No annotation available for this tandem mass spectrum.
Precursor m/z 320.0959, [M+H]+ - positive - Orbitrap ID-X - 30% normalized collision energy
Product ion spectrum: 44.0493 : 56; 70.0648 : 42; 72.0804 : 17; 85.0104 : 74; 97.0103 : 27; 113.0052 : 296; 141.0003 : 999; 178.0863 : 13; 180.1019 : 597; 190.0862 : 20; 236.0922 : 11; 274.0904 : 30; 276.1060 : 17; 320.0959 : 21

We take [M+H]+, so the intact neutral weighs 320.0959 - 1.0073 = 319.0886 Da.
Formula: C16H17NO4S, +2.5 ppm, RDBE 9 (one of 25 candidates at 5 ppm).
The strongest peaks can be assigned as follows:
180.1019 C10H14NO2+, loss of C6H4O2S
141.0003 C6H5O2S+, loss of C10H13NO2
113.0052 C5H5OS+, loss of C11H13NO3
85.0104 C4H5S+, loss of C12H13NO4
70.0648 C4H8N+, loss of C12H10O4S
44.0493 C2H6N+, loss of C14H12O4S
Each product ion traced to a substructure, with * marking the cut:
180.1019 *N(C)CC1COc2ccccc2O1
141.0003 *C(C(=O)O)c1ccsc1
85.0104 *c1ccsc1
These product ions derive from CN(CC1COc2ccccc2O1)C(C(=O)O)c1ccsc1, molecular formula C16H17NO4S.
